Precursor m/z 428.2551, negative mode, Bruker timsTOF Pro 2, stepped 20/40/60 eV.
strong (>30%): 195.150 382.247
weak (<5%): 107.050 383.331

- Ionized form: [M+HCOO]-
- Exact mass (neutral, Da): 383.2573
- Formula: C23H33N3O2
- What's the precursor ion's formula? C24H34N3O4-
- Assign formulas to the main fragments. 382.247 C23H32N3O2-; 195.150 C11H19N2O-; 107.050 C7H7O-
- Which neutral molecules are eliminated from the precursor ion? CH2O2 (formic acid from the adduct) to 382.247
- Annotation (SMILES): C(C)(=O)N1CCN(C(=O)NC2CC(C)(C)c3ccccc32)CC12CCCCC2
